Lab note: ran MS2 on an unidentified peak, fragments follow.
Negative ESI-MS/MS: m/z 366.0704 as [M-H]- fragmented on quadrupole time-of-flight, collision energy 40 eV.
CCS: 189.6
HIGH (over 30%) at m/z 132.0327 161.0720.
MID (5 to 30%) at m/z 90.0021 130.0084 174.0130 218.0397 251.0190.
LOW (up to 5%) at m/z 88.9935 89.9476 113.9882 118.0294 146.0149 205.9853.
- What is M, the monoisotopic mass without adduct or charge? 367.0773
- What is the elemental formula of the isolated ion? C14H16N5O3S2-
- Identify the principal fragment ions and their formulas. 218.0397 C10H8N3OS-, 174.0130 C8H4N3S-, 90.0021 C2H4NOS-
- Give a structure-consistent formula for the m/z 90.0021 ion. C2H4NOS-
- Neutral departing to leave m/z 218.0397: C4H8N2O2S
- Molecular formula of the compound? C14H17N5O3S2
- What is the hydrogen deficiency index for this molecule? 9
- Which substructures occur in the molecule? amide, imide, aniline nitrogen, urea, thioether, benzene ring
- Inferred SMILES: c1ccc(OCC)c(Nc2nnc(SCC(=O)NC(=O)NC)s2)c1
